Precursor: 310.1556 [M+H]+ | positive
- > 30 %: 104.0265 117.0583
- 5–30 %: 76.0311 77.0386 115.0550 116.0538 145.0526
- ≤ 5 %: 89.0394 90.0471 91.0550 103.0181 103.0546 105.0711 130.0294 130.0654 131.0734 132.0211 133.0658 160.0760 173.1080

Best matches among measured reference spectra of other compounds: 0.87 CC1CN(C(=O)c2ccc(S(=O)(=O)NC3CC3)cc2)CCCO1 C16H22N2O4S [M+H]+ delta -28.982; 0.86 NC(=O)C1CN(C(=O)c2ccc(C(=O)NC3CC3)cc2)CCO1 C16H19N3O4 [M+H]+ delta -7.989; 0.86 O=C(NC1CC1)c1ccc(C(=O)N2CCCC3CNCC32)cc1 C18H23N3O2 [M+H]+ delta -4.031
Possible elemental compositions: C10H21ClFN7O (+1.0 ppm), C18H19N3O2 (+1.9 ppm), C8H17F2N9O2 (+3.2 ppm), C17H24ClNO2 (-4.0 ppm), C13H25FNO4P (-7.1 ppm); 27 CHNOPSFCl formulas within 10 ppm
Formula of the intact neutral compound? C18H19N3O2
Elemental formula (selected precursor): C18H20N3O2+
Proposed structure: C1CC1NC(=O)c1ccc(C(=O)N(C)c2ccc(C)cn2)cc1
MS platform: Bruker timsTOF Pro 2
Energy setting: 60 eV
CCS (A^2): 182.4
